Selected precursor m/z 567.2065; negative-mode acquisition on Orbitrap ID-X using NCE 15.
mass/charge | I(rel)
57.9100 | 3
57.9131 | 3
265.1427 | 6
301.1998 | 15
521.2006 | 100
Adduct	[M+HCOO]-
Candidate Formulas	C16H31F4N8O5P (-1.6 ppm), C20H35FN6O5S2 (-2.2 ppm), C22H38N2O8S2 (+2.6 ppm), C26H34O11 (-3.5 ppm), C21H36F5N2O3PS (-4.1 ppm); 198 CHNOPSFCl formulas within 5 ppm
Formula	C26H34O11
Precursor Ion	C27H35O13-
Fragments	521.2006 C26H33O11-, 265.1427 C15H21O4-
Rdbe	10
Smiles	c1(O)ccc(C2c3cc(O)c(OC)cc3CC(COC3OC(CO)C(O)C(O)C3O)C2CO)cc1OC
